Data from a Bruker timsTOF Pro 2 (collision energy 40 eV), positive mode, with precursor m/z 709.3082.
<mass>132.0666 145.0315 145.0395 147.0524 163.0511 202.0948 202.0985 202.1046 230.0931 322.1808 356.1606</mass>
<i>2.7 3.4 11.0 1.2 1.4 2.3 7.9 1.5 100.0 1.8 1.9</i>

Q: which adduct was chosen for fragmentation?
[2M+H]+
Formula:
C19H19FN4O2
2D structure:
CCN(CC(=O)NCc1ccc(F)cc1)C(=O)c1ccc2[nH]cnc2c1
What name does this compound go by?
2-[1-(1H-1,3-benzodiazol-5-yl)-N-ethylformamido]-N-[(4-fluorophenyl)methyl]acetamide
